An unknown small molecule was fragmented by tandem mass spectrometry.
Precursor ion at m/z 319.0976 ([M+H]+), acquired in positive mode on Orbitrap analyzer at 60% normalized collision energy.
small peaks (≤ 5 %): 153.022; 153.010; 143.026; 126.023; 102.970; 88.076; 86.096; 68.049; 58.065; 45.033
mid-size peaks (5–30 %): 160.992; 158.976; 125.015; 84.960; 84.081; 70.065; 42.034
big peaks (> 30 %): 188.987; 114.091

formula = C14H20Cl2N2O2
smiles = COc1c(Cl)cc(Cl)cc1CNCCN1CCOCC1
